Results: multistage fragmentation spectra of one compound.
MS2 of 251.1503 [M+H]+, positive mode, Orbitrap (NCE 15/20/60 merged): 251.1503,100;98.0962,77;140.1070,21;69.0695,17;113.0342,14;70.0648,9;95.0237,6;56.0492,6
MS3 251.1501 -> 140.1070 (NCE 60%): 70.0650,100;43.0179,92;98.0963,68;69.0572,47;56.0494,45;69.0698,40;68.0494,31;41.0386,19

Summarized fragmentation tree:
C12H19N4O2+ -(C4H5N3O)-> C8H14NO+
Predicted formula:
C12H18N4O2
Inferred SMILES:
CC(=O)N1CCC(NC(=O)c2cnc[nH]2)C(C)C1
